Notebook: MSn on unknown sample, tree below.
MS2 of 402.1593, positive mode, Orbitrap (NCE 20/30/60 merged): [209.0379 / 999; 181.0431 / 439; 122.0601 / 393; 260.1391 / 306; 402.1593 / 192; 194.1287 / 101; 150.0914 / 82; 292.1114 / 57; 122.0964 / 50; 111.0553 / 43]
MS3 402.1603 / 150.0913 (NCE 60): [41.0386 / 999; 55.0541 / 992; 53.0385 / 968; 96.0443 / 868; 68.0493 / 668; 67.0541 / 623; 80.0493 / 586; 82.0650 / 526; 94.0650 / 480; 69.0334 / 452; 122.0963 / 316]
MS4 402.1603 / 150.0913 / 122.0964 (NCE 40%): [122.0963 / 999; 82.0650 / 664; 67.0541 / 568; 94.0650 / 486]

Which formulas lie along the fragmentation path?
C19H24N5O3S+, minus C10H12N4O2S gives C9H12NO+, minus CO gives C8H12N+
{"adduct": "[M+H]+", "formula": "C19H23N5O3S", "smiles": "N1(C(=O)CC2CSc3ncc(C)c(=O)n32)CCC(COc2ccc(C)nn2)C1"}
